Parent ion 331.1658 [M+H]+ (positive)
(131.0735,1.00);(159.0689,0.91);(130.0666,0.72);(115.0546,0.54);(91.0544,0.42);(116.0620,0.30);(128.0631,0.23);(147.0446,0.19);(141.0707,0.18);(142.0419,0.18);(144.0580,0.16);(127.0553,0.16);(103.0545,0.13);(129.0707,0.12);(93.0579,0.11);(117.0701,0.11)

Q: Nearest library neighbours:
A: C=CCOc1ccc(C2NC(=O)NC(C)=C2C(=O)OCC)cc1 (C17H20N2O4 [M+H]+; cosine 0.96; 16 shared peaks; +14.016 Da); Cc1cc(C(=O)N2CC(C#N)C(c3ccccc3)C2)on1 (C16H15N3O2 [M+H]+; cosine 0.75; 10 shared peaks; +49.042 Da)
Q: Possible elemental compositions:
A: C12H28Cl2N4O2 (-1.2 ppm), C18H22N2O4 (+1.7 ppm), C19H23FN2S (+5.8 ppm), C11H19FN8O3 (+6.4 ppm), C12H27ClN2O6 (+8.4 ppm); 48 CHNOPSFCl formulas within 10 ppm
Q: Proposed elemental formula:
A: C18H22N2O4
Q: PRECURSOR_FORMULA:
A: C18H23N2O4+
Q: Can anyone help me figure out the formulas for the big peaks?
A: 159.0689 C10H9NO+; 147.0446 C9H7O2+; 131.0735 C9H9N+; 130.0666 C9H8N+; 128.0631 C10H8+; 116.0620 C9H8+; 115.0546 C9H7+; 91.0544 C7H7+
Q: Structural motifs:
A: ester; urea; benzene ring
Q: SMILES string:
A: C(=C)COc1ccc(C2NC(=O)NC(C)=C2C(=O)OC(C)C)cc1
Q: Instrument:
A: Bruker timsTOF Pro 2
Q: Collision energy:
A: 60 eV
Q: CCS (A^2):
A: 186.4
